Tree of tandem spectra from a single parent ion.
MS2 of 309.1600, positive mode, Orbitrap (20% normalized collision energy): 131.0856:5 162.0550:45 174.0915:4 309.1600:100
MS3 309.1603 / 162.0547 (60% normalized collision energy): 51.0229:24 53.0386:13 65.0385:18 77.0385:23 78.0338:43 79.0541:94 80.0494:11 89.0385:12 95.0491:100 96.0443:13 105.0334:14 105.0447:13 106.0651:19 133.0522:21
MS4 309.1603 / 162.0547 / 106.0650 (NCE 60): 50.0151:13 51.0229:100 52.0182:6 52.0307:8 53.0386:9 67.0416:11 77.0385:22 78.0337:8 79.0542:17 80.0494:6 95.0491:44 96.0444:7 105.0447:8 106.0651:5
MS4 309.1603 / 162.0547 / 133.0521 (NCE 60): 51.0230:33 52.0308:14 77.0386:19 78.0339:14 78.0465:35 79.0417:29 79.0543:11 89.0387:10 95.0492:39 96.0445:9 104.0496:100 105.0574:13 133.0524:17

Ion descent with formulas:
C19H21N2O2+, minus C10H13N gives C9H8NO2+, minus C2O2 gives C7H8N+
C19H21N2O2+, minus C10H13N gives C9H8NO2+, minus CHO gives C8H7NO+
- Note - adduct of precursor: [M+H]+
- Elemental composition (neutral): C19H20N2O2
- Compound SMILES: O=C(c1cccc2c1OCCN2)N1CCC(c2ccccc2)C1
